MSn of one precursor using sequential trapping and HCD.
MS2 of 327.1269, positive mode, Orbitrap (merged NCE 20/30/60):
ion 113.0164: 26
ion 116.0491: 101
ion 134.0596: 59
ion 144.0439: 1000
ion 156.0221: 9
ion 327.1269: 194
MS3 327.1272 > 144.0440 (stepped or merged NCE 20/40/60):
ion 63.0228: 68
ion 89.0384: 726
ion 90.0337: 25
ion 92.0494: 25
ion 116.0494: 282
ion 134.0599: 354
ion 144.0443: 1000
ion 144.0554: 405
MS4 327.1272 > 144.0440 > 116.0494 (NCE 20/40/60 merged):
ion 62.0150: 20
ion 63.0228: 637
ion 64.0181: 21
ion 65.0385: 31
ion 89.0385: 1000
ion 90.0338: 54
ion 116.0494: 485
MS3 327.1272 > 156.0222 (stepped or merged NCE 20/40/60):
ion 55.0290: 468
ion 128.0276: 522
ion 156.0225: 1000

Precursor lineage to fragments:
C17H19N4OS+ -(C8H13N3S)-> C9H6NO+ -(CO)-> C8H6N+
adduct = [M+H]+
formula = C17H18N4OS
smiles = O=C(NC1CCN(c2nccs2)CC1)c1ccc2cc[nH]c2c1
